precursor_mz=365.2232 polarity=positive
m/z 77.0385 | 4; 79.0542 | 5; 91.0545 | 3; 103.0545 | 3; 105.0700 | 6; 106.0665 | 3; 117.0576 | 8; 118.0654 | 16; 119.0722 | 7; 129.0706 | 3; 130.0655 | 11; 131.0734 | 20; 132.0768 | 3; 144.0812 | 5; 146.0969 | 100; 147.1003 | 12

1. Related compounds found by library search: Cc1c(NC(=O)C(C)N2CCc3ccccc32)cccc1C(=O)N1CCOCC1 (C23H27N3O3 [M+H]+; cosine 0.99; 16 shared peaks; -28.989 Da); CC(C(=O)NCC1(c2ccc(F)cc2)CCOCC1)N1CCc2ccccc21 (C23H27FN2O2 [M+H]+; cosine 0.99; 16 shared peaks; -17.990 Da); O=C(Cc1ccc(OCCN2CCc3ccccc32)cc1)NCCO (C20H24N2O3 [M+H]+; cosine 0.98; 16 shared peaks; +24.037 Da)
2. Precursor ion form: [M+H]+
3. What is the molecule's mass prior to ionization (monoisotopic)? 364.2151
4. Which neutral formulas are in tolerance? C23H28N2O2 (+2.3 ppm), C15H29F5N2O2 (+2.8 ppm), C13H26F2N8O2 (+3.4 ppm), C20H29F5 (-8.3 ppm), C28H28 (-8.7 ppm); 33 CHNOPSFCl formulas within 10 ppm
5. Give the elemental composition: C23H28N2O2
6. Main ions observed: 146.0969 C10H12N+, 131.0734 C9H9N+, 118.0654 C8H8N+
7. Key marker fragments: 91.0545 = benzyl/tropylium; 77.0385 = phenyl
8. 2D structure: CC(C(=O)NCC1(c2ccccc2)CCOCC1)N1CCc2ccccc21
9. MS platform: Bruker timsTOF Pro 2
10. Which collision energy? 60 eV
11. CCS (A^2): 191.6
